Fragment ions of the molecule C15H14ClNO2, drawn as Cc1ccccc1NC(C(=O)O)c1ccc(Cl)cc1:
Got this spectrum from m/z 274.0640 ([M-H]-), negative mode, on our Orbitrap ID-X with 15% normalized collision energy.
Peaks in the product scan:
s (> 30 %): 230.0732 [C14H13ClN-] | m (5–30 %): 122.0605 [C7H8NO-],244.0524 [C14H11ClNO-]
